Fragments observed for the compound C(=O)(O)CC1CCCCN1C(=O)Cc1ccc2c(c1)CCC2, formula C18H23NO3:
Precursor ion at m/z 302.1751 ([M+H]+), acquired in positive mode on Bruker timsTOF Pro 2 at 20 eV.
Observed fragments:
<mzs>144.102 302.176 242.155 131.086 284.165 84.081 126.092</mzs>
<intensities>1000 542 177 142 138 138 21</intensities>
<assignment>"C7H14NO2+" "C18H24NO3+" "C16H20NO+" "C10H11+" "C18H22NO2+" "C5H10N+" "C7H12NO+"</assignment>
CCS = 173.1
